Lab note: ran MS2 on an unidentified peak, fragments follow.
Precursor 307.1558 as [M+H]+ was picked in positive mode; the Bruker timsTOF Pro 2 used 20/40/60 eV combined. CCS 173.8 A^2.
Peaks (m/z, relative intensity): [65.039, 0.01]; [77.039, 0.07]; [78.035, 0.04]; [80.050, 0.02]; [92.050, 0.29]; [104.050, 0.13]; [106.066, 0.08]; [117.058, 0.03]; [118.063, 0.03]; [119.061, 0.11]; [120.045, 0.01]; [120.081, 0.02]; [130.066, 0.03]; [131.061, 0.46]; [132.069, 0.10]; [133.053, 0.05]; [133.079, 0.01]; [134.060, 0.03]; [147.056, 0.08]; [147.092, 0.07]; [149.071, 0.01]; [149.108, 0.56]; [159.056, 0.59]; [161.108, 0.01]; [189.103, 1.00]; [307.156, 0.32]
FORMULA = C18H18N4O
SMILES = O=C(Cn1cnc2ccccc21)N(Cc1ccccn1)C1CC1
